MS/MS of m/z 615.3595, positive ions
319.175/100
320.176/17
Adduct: [2M+Na]+
Formula: C14H24N4O3
Fragments: 319.175 C14H24N4NaO3+
Instrument: Bruker timsTOF Pro 2
Collision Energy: 40 eV
Ccs: 252.6
